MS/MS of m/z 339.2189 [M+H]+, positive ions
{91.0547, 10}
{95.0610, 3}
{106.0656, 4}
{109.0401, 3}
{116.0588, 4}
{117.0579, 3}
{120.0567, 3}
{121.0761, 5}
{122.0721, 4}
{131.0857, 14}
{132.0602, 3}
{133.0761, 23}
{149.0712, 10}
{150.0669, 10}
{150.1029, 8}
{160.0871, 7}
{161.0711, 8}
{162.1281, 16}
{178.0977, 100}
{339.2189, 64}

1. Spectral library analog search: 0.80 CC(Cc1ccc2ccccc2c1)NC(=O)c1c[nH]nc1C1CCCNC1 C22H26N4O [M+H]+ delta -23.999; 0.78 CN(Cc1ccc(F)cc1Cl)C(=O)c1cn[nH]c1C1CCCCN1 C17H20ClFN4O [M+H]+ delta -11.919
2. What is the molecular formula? C20H26N4O
3. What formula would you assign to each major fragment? 178.0977 C9H12N3O+, 162.1281 C11H16N+, 150.1029 C8H12N3+, 150.0669 C7H8N3O+, 149.0712 C8H9N2O+, 133.0761 C8H9N2+, 131.0857 C10H11+, 91.0547 C7H7+
4. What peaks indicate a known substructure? 91.0547 = benzyl/tropylium
5. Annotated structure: C1(N(C)C(=O)c2c[nH]nc2C2CCCNC2)CC(c2ccccc2)C1
6. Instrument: Bruker timsTOF Pro 2
7. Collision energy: stepped 20/40/60 eV
